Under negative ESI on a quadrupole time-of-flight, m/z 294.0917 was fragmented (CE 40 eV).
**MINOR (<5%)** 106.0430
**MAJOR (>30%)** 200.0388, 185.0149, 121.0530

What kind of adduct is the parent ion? [M-H]-
What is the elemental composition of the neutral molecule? C13H17N3O3S
Compound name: 4-methoxy-2-methyl-N-[1-(1H-pyrazol-3-yl)ethyl]benzene-1-sulfonamide
2D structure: COc1ccc(S(=O)(=O)NC(C)c2cc[nH]n2)c(C)c1
